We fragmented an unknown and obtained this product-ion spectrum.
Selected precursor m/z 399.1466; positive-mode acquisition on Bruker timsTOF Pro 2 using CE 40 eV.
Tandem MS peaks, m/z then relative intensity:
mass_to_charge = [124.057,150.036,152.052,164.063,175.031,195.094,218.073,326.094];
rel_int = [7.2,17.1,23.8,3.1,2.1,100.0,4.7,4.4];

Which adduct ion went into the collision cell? [M+H]+. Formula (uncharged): C20H19FN4O4. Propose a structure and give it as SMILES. CN(C)C(=O)c1cc(NCc2noc(C3COc4ccccc4O3)n2)ccc1F.
